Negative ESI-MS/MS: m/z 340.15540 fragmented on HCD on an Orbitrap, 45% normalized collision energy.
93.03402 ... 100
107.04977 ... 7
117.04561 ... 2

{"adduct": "[M-H]-", "neutral_mass": "341.1627", "formula": "C20H23NO4", "fragments": "107.04977 C7H7O-; 93.03402 C6H5O-", "smiles": "CC1CN(CCOc2cccc(C(=O)O)c2)CC(c2ccccc2)O1"}
